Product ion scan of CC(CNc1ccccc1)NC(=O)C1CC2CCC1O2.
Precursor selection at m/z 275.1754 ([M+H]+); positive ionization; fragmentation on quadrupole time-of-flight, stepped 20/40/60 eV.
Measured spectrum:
77.0384 5 C6H5+
79.0539 8 C6H7+
81.0331 6 C5H5O+
96.0809 7 C6H10N+
118.0652 3 C8H8N+
124.0760 4 C7H10NO+
134.0967 5 C9H12N+
138.0917 15 C8H12NO+
182.1180 100 C10H16NO2+
258.1489 5 C16H20NO2+
275.1755 11 C16H23N2O2+
CCS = 167.7
